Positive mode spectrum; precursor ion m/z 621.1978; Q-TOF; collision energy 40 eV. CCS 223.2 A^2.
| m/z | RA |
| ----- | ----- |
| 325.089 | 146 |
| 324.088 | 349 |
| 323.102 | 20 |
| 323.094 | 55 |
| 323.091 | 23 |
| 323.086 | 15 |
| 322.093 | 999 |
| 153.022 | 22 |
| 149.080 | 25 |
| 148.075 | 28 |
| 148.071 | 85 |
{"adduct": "[2M+Na]+", "formula": "C13H18ClN3O3", "fragments": "322.093 C13H18ClN3NaO3+", "groups": "carboxylic acid; amide; pyrazole; aryl chloride", "smiles": "CCn1ncc(Cl)c1C(=O)N(CC(C)C(=O)O)C1CC1"}
